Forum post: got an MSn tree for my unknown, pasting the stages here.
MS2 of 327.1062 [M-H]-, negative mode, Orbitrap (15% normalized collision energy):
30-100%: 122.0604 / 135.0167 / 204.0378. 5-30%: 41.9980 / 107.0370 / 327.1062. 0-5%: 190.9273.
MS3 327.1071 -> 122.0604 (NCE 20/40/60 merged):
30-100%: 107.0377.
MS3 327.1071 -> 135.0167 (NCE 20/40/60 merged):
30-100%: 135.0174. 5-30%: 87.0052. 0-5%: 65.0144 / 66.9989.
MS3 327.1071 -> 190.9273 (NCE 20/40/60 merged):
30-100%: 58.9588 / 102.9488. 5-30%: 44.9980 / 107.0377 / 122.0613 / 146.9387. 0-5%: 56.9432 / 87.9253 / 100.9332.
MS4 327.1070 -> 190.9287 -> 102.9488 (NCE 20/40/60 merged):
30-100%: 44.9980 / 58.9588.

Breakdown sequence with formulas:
C14H14F3N4O2- -(C7H6F3N3O)-> C7H8NO-
C14H14F3N4O2- -(C10H12N2O2)-> C4H2F3N2-
Write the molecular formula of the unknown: C14H15F3N4O2. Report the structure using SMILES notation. COc1cccc(NC(=O)NCCn2ccc(C(F)(F)F)n2)c1.
